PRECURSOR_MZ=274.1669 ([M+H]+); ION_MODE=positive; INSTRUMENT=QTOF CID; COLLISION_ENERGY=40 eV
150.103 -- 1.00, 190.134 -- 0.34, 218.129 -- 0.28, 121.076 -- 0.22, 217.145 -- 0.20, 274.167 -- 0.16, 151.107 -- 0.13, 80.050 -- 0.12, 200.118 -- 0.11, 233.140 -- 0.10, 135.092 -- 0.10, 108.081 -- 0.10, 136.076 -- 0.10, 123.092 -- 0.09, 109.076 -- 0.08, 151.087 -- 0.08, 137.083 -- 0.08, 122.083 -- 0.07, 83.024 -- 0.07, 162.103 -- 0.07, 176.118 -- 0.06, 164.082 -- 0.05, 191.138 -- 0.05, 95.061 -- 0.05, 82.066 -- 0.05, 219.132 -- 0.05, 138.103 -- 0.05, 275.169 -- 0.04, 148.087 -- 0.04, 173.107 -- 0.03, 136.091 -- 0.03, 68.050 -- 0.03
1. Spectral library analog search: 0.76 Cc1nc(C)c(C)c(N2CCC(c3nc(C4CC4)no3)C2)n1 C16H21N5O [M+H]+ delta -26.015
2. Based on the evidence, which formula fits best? C14H19N5O
3. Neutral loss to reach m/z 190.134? C3H4N2O
4. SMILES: Cc1noc(C2CCN(c3nc(C)nc(C)c3C)C2)n1
